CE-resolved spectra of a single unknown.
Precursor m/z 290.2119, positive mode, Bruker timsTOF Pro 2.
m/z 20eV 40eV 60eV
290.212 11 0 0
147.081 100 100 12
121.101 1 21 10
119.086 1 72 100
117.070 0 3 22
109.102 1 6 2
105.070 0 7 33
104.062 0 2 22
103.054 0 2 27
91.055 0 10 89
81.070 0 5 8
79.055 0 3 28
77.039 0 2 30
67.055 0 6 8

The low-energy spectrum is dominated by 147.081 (C10H11O+), the high-energy spectrum by 119.086 (C9H11+).
adduct: [M+H]+
formula: C18H27NO2
smiles: Cc1cc(C)c(C(=O)NCC2CCCC(CO)C2)c(C)c1
